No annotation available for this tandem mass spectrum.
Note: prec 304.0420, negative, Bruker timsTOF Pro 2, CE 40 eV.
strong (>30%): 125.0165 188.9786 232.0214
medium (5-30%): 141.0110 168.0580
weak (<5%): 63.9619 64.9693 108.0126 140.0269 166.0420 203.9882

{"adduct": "[M-H]-", "fragments": "232.0214 C9H11ClNO2S-, 188.9786 C7H6ClO2S-, 125.0165 C7H6Cl-", "formula": "C12H16ClNO4S", "rdbe": "5", "smiles": "CCN(C(C)C(=O)O)S(=O)(=O)c1ccc(Cl)c(C)c1", "name": "2-(N-ethyl-4-chloro-3-methylbenzenesulfonamido)propanoic acid"}
